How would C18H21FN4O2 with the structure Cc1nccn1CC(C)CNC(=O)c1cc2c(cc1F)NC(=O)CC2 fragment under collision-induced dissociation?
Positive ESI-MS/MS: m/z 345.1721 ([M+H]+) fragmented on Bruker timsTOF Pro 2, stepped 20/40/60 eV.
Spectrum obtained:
**Abundant, 30-100%** 192.0461 263.1194
**Less abundant, 5-30%** 136.0559 164.0510 345.1729
**Low abundance, 0-5%** 150.0357
